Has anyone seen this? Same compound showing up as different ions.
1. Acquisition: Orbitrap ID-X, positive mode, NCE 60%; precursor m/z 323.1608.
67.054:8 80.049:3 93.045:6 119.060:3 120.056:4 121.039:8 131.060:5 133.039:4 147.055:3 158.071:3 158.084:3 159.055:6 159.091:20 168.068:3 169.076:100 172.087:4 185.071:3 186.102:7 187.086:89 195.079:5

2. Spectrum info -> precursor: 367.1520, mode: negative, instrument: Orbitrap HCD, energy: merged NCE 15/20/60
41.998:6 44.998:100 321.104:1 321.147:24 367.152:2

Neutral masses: 322.1535 from 323.1608 as [M+H]+; 322.1538 from 367.1520 as [M+HCOO]-.
FORMULA	C17H18N6O
FRAGMENTS	from the [M+H]+ precursor, 187.086 C11H11N2O+; 169.076 C11H9N2+; 159.091 C10H11N2+; 121.039 C6H5N2O+; 67.054 C5H7+
NAME	4-(4-{[1,2,4]triazolo[4,3-a]pyridin-3-yl}piperidin-1-yl)pyridine-3-carboxamide
SMILES	NC(=O)c1cnccc1N1CCC(c2nnc3ccccn23)CC1
